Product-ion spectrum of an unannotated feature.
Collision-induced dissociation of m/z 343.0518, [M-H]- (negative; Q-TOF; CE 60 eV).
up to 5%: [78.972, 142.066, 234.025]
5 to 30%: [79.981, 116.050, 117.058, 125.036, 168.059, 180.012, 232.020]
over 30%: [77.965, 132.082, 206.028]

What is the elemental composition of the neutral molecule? C14H17ClN2O4S. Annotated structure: CC(C)c1ccc(Cl)c(S(=O)(=O)NC2CC(=O)N(C)C2=O)c1.
